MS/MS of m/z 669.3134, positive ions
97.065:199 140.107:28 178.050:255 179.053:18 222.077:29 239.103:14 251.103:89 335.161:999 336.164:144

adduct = [2M+H]+
formula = C17H22N2O5
precursor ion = C34H45N4O10+
smiles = NC(=O)COc1cccc(C(=O)N2CCOC3(CCCOC3)C2)c1
instrument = Bruker timsTOF Pro 2
collision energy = 20/40/60 eV combined
ccs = 241.2
